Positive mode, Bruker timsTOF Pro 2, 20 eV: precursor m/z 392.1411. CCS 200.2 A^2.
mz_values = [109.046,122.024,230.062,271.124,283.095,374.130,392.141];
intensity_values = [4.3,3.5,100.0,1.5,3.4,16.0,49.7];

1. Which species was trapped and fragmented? [M+H]+
2. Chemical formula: C22H18FN3O3
3. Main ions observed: 374.130 C22H17FN3O2+, 230.062 C13H9FNO2+, 122.024 C6H4NO2+, 109.046 C7H6F+
4. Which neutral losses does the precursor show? H2O (water) to 374.130
5. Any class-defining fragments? 109.046 = fluorobenzyl
6. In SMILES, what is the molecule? O=C1CCc2cc(NC(=O)c3cccnc3OCc3ccccc3F)ccc2N1
